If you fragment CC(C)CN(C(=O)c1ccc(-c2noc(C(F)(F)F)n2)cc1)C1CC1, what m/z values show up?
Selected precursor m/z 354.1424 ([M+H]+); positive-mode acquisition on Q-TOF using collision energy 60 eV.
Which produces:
mz,intensity
68.995,15
75.024,17
90.034,41
116.037,100
135.036,20
144.032,93
165.026,14
241.026,24
CCS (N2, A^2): 183.0
